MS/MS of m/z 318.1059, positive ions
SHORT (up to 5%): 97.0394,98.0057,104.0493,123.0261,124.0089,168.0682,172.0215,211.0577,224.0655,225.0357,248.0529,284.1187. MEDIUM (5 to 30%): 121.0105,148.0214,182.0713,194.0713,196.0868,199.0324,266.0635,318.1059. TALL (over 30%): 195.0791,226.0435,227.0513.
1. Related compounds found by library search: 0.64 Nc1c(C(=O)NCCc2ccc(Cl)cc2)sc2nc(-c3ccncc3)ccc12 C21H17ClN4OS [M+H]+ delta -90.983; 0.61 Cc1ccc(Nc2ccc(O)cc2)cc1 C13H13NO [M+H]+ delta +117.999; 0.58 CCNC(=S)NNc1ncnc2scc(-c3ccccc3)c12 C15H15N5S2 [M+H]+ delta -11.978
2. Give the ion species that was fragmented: [M+H]+
3. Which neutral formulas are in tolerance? C19H15N3S (-0.1 ppm), C10H24ClN3O2S2 (-3.9 ppm), C10H15F4N3O4 (-3.9 ppm); 28 CHNOPSFCl formulas within 5 ppm
4. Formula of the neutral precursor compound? C19H15N3S
5. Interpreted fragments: 227.0513 C12H9N3S+; 226.0435 C12H8N3S+; 195.0791 C12H9N3+
6. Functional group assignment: benzene ring; imidazole; pyrimidine
7. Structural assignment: Cc1ccc(Sc2c(-c3ccccc3)nc3ncccn23)cc1
8. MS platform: Orbitrap ID-X
9. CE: NCE 60
